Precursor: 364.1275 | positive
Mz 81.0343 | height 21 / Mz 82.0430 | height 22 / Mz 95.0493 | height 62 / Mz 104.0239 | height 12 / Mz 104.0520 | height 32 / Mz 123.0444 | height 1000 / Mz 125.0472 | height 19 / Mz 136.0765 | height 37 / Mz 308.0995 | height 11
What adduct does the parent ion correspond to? [M+Na]+. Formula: C18H19N3O4. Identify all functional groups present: amide, methoxy, benzene ring, furan. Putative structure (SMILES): COc1ccccc1C(NC(=O)c1cc(C)oc1C)c1noc(C)n1. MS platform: Bruker timsTOF Pro 2. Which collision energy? 60 eV. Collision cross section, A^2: 189.8.
